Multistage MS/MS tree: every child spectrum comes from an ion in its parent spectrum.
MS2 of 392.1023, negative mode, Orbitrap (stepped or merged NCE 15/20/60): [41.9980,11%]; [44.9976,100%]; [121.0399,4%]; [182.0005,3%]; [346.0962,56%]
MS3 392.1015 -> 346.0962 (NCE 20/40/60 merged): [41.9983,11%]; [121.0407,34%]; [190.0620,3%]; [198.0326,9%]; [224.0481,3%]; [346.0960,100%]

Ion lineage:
C18H19ClN3O5- -(CH2O2)-> C17H17ClN3O3-
Question: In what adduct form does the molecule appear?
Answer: [M+HCOO]-
Question: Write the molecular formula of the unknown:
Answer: C17H18ClN3O3
Question: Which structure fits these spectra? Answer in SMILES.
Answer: C(=O)(NCCNC(=O)c1ccc(OCC)c(Cl)c1)c1ccccn1
